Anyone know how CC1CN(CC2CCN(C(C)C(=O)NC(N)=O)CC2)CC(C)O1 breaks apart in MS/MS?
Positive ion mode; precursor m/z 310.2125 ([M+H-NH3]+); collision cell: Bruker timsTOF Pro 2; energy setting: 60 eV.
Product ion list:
mz:68.050 ab:9
mz:69.071 ab:13
mz:79.055 ab:19
mz:81.070 ab:17
mz:82.065 ab:20
mz:94.065 ab:20
mz:95.074 ab:12
mz:96.045 ab:11
mz:96.081 ab:61
mz:98.097 ab:13
mz:99.056 ab:11
mz:108.081 ab:9
mz:110.097 ab:17
mz:113.071 ab:15
mz:124.112 ab:100
mz:126.128 ab:21
mz:128.109 ab:12
mz:139.087 ab:9
mz:167.118 ab:17
mz:195.113 ab:60
Collision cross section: 169.8
